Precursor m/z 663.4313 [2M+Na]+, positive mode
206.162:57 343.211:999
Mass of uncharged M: 320.2212
Composition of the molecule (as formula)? C17H28N4O2
What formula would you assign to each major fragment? 343.211 C17H28N4NaO2+, 206.162 C10H21N3Na+
Structural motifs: tertiary amine; urea; piperazine; pyrrolidine; furan
Predicted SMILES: C(Cc1ccco1)NC(=O)N1CCC(N2CCN(CC)CC2)C1
What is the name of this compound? 3-(4-ethylpiperazin-1-yl)-N-[2-(furan-2-yl)ethyl]pyrrolidine-1-carboxamide
MS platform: Bruker timsTOF Pro 2
Energy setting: 20/40/60 eV combined
CCS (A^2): 265.7
